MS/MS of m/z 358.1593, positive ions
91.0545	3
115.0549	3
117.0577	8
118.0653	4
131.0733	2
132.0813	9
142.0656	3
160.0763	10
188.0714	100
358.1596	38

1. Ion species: [M+H]+
2. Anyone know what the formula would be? C19H23N3O2S
3. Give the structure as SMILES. CN1C(=O)CCc2cc(C(=O)Nc3nc(CC(C)(C)C)cs3)ccc21
4. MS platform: Bruker timsTOF Pro 2
5. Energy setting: stepped 20/40/60 eV
6. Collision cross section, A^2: 195.7
